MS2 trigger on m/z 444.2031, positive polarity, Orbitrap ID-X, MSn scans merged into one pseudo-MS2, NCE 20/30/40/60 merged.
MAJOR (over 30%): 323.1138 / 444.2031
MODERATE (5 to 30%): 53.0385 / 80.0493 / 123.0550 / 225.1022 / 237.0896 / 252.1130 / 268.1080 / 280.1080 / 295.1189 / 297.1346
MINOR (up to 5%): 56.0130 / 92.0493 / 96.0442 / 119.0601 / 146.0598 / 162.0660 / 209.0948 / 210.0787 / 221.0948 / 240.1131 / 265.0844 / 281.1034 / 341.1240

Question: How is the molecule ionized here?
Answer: [M+H]+
Question: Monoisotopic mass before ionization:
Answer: 443.1957
Question: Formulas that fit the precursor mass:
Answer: C25H25N5O3 (+0.2 ppm), C19H31Cl2N7O (-2.0 ppm), C22H26FN5O4 (-2.4 ppm); 68 CHNOPSFCl formulas within 5 ppm
Question: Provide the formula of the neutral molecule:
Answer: C25H25N5O3
Question: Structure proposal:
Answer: Cc1ccc(NC(=O)N2CCc3c(nc4cc(-c5ccc(OC)cc5)[nH]n4c3=O)C2)c(C)c1
